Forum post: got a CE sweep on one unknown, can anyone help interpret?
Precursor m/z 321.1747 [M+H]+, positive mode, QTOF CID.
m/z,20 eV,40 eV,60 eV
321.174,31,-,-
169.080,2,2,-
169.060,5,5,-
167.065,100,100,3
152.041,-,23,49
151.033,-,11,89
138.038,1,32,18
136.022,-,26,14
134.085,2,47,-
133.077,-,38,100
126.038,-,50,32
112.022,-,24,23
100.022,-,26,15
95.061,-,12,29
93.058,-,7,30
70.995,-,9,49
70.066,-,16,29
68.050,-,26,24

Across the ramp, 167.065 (C8H11N2S+) is the base peak at the low end and 133.077 (C8H9N2+) at the high end.
fragments	167.065 C8H11N2S+; 152.041 C7H8N2S+; 151.033 C7H7N2S+; 138.038 C7H8NS+; 136.022 C7H6NS+; 134.085 C8H10N2+; 133.077 C8H9N2+; 112.022 C5H6NS+
formula	C16H24N4OS
smiles	CN(c1nc(CN2CC(=O)NC3CCCCC32)cs1)C1CC1
